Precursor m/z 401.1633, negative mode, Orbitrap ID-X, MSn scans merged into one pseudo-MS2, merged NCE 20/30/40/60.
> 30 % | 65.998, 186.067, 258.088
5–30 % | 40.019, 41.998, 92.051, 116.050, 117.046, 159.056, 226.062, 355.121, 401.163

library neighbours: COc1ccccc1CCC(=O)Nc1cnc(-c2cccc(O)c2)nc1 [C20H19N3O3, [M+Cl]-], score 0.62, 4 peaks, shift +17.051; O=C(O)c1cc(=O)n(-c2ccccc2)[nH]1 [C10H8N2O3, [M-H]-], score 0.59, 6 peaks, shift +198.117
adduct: [M-H]-
formula: C23H22N4O3
fragments: 355.121 C21H15N4O2-, 258.088 C13H12N3O3-, 226.062 C12H8N3O2-, 186.067 C10H8N3O-, 116.050 C8H6N-, 41.998 CNO-, 40.019 C2H2N-
neutral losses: C2H6O (ethanol) to 355.121
smiles: CCOC(=O)c1nn(-c2ccccc2)c(=O)cc1NCCc1c[nH]c2ccccc12
